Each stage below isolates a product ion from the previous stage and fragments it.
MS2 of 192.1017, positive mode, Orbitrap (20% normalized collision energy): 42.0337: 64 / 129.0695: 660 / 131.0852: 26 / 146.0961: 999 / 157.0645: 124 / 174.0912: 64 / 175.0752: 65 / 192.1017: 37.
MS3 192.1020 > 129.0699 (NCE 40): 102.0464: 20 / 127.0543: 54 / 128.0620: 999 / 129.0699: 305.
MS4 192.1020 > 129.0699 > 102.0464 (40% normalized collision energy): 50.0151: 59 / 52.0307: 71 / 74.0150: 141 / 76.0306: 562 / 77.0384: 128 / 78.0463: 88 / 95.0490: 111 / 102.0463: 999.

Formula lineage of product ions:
C11H14NO2+ -(CH5NO2)-> C10H9+ -(C2H3)-> C8H6+
Precursor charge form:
[M+H]+
Elemental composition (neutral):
C11H13NO2
Predicted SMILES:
NC1(C(=O)O)CC(c2ccccc2)C1
